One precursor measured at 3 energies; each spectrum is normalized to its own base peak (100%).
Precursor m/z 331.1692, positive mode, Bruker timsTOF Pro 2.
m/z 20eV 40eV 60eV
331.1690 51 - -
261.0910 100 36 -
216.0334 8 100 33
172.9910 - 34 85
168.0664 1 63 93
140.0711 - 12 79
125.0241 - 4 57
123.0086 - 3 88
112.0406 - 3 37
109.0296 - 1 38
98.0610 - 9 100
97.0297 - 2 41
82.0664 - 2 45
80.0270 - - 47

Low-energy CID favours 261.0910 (C10H17N2O4S+), whereas high-energy CID favours 98.0610 (C5H8NO+).
Ion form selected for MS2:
[M+H]+
Elemental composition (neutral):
C15H26N2O4S
Suggested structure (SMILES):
o1c(C(=O)N(CC)C(C)C(C)C)cc(S(=O)(=O)N(C)C)c1C
